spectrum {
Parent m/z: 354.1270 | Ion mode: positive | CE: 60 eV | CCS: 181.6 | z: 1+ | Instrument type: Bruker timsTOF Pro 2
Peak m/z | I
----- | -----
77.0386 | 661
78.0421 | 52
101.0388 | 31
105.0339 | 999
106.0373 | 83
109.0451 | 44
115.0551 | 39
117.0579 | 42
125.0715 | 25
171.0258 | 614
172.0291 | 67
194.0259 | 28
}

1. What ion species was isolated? [M+H]+
2. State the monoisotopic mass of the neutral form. 353.1187
3. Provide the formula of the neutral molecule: C16H17F2N3O4
4. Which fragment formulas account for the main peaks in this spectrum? 171.0258 C8H5F2O2+, 105.0339 C7H5O+, 77.0386 C6H5+
5. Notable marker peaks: 77.0386 = phenyl
6. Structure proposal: C1C(c2nnc(CC)o2)OCCN1Cc1cccc2c1OC(F)(F)O2
